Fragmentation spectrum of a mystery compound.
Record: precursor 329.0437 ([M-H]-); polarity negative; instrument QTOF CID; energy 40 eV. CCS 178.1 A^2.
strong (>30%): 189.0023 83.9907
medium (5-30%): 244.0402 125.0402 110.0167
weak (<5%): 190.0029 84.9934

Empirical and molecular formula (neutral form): C13H15FN2O3S2. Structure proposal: CCC(NS(=O)(=O)c1ccc(F)c(OC)c1)c1nccs1.
